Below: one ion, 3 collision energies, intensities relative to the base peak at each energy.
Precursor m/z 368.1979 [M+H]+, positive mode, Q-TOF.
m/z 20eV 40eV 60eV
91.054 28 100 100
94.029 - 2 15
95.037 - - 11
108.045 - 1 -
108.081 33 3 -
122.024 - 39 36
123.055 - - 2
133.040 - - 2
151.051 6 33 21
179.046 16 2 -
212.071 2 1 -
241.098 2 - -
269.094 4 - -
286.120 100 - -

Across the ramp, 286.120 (C15H16N3O3+) is the base peak at the low end and 91.054 (C7H7+) at the high end.
1. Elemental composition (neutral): C21H25N3O3
2. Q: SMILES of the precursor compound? O=C(CNC(=O)c1ccnc(OC2CCCCC2)c1)NCc1ccccc1
